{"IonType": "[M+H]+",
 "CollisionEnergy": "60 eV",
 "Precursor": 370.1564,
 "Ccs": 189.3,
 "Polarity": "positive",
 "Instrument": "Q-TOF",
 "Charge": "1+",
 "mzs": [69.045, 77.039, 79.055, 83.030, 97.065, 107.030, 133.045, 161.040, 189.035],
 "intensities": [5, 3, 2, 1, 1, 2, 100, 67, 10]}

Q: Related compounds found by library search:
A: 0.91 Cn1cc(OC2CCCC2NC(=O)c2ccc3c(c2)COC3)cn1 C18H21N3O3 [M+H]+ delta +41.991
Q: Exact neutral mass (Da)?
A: 369.1489
Q: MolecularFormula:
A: C20H20FN3O3
Q: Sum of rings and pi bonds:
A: 12
Q: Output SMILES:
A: O=C(NC1CC(Cn2ccnc2)CC1O)c1cc(F)ccc1-c1ccoc1
Q: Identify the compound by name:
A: rac-5-fluoro-2-(furan-3-yl)-N-[(1R,2R)-2-hydroxy-4-[(1H-imidazol-1-yl)methyl]cyclopentyl]benzamide
